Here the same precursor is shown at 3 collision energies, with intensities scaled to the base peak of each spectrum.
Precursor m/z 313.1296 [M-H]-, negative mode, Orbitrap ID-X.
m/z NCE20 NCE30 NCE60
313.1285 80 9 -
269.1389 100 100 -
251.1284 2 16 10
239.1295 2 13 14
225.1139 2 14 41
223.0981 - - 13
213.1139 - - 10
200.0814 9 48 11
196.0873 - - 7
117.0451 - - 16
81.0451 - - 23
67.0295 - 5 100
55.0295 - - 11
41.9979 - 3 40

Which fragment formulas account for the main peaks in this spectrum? 269.1389 C15H17N4O-, 251.1284 C15H15N4-, 239.1295 C14H15N4-, 225.1139 C13H13N4-, 223.0981 C13H11N4-, 213.1139 C12H13N4-, 200.0814 C11H10N3O-, 117.0451 C7H5N2-. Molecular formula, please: C16H18N4O3. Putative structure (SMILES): c1(C(=O)O)ccccc1Nc1cc(C)nc(N2CCOCC2)n1.
